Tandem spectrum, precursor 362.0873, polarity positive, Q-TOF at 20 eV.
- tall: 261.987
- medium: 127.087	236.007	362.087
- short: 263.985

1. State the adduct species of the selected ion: [M+H]+
2. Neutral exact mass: 361.0790
3. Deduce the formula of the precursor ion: C17H21BrN3O+
4. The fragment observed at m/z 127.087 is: C6H11N2O+
5. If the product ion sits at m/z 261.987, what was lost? C5H12N2
6. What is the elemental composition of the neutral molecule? C17H20BrN3O
7. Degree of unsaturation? 9
8. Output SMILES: Cn1c(C(=O)N2CCC(CN)C2)ccc1-c1ccccc1Br
